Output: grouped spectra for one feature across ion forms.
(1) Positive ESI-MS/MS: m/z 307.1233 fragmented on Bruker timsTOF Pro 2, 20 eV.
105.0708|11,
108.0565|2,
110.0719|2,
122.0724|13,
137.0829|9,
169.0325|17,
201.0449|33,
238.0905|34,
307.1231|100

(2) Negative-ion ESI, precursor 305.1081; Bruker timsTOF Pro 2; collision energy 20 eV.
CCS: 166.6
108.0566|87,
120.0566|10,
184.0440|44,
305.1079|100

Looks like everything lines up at 306.1160 from 307.1233 as [M+H]+; 306.1154 from 305.1081 as [M-H]- neutral.
- Best-fit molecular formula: C14H18N4O2S
- Give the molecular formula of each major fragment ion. from the [M-H]- precursor, 184.0440 C8H10NO2S-, 120.0566 C6H6N3-, 108.0566 C5H6N3-
- Annotation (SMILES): Cc1ccc(S(=O)(=O)N2CCCC2c2ncn[nH]2)c(C)c1
